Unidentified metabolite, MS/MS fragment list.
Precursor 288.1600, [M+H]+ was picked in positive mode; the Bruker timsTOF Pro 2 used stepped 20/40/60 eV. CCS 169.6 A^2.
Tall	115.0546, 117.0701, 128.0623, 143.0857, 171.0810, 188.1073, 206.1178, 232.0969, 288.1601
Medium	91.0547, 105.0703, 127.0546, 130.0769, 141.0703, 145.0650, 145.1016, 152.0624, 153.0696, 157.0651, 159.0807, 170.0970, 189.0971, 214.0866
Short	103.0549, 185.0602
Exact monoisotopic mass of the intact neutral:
287.1521
Report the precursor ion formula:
C17H22NO3+
Main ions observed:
232.0969 C13H14NO3+; 206.1178 C12H16NO2+; 188.1073 C12H14NO+; 171.0810 C12H11O+; 143.0857 C11H11+; 128.0623 C10H8+; 117.0701 C9H9+; 115.0546 C9H7+
Label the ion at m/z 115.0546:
C9H7+
Precursor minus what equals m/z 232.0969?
C4H8
Which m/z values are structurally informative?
91.0547 = benzyl/tropylium
So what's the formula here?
C17H21NO3
What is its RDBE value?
8
Functional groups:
carboxylic acid, amide, benzene ring, piperidine
Structural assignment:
O=C(O)c1ccccc1C1CCN(C(=O)CC2CC2)CC1
